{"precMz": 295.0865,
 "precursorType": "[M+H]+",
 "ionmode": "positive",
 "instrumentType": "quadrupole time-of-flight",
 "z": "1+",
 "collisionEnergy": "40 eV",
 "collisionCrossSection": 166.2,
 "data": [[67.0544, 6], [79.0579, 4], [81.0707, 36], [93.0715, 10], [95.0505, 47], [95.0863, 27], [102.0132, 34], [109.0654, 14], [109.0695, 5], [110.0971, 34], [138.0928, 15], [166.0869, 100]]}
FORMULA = C12H14N4O3S
RDBE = 8
GROUPS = amide, imide
SMILES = O=C(CN1C(=O)C2CCCCC2C1=O)Nc1nncs1
